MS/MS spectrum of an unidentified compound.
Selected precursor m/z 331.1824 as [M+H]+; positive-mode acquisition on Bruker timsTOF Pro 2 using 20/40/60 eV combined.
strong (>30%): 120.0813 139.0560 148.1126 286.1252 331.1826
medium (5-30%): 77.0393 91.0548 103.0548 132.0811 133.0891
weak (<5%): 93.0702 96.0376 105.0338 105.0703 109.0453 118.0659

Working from [M+H]+: M = 331.1824 - 1.0073 = 330.1751 Da.
40 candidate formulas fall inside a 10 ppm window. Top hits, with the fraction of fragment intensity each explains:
C12H23FN8S +0.2 ppm, 100%
C16H24F2N2O3 -1.1 ppm, 100%
C19H23FN2O2 +2.3 ppm, 100%
C14H24ClFN6 +4.9 ppm, 100%
The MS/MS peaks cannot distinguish C19H23FN2O2 from C12H23FN8S. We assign C19H23FN2O2 (+2.3 ppm error, RDBE 9).
Peak-by-peak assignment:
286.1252 C17H17FNO2+, loss of dimethylamine or ethylamine (C2H7N)
148.1126 C10H14N+, loss of C9H10FNO2
139.0560 C8H8FO+, loss of C11H16N2O
133.0891 C9H11N+, loss of C10H13FNO2
120.0813 C8H10N+, loss of C11H14FNO2
Fragment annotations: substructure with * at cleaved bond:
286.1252 *CC(NC(=O)Cc1ccc(OC)c(F)c1)c1ccccc1
148.1126 *C(CN(C)C)c1ccccc1
139.0560 *Cc1ccc(OC)c(F)c1
120.0813 *CC(N*)c1ccccc1
What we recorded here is N-[2-(dimethylamino)-1-phenylethyl]-2-(3-fluoro-4-methoxyphenyl)acetamide, with formula C19H23FN2O2 and SMILES COc1ccc(CC(=O)NC(CN(C)C)c2ccccc2)cc1F.
